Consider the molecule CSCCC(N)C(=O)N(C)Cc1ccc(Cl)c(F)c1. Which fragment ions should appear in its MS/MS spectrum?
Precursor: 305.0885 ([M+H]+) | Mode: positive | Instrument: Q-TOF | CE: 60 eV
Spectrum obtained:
**S (>30%)** 143.0064 [C7H5ClF+]
**M (5-30%)** 107.0296 [C7H4F+]	108.0367 [C7H5F+]	116.9910
**W (<5%)** 83.0292
